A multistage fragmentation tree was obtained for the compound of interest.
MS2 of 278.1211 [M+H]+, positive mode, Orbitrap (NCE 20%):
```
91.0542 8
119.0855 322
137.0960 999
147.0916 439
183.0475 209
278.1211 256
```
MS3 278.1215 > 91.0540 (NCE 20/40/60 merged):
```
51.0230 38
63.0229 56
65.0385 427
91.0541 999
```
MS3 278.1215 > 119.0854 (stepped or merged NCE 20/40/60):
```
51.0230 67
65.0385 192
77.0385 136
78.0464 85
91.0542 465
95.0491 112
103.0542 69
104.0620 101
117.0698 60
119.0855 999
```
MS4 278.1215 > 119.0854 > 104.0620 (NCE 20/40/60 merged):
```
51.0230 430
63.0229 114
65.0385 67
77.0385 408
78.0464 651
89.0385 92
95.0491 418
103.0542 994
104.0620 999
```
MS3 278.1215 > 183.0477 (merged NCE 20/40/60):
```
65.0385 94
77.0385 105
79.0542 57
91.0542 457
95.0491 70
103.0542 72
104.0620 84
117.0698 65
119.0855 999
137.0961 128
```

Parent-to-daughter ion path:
C15H20NO2S+ -(C6H9NO2S)-> C9H11+ -(CH3)-> C8H8+
C15H20NO2S+ -(C6H9N)-> C9H11O2S+
{"formula": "C15H19NO2S", "smiles": "Cc1cc(C)c(S(=O)(=O)n2cc(C)cc2C)c(C)c1"}
